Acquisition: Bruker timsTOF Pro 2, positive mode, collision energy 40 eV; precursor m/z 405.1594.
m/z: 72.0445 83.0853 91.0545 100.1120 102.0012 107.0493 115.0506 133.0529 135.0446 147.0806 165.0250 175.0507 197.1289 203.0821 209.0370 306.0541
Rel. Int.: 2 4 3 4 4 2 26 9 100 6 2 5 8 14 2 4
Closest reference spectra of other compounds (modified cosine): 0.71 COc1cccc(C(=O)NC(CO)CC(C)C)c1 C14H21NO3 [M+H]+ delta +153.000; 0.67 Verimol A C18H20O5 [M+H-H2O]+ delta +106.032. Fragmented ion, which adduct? [M+H]+. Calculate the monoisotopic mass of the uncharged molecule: 404.1518. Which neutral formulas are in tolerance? C19H24N4O4S (+0.7 ppm), C15H28F3N2O3PS (+2.7 ppm), C14H24F4N4O3S (+4.0 ppm), C18H28O8S (+4.0 ppm), C16H26ClFN6OS (-9.9 ppm); 148 CHNOPSFCl formulas within 10 ppm. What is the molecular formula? C19H24N4O4S. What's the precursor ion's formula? C19H25N4O4S+. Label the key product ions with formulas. 306.0541 C13H12N3O4S+, 197.1289 C10H17N2O2+, 175.0507 C9H7N2O2+, 115.0506 C4H7N2O2+, 100.1120 C6H14N+. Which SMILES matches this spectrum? COc1ccc(-c2nnc(SC(C)C(=O)NC(=O)NC3CCCCC3)o2)cc1.
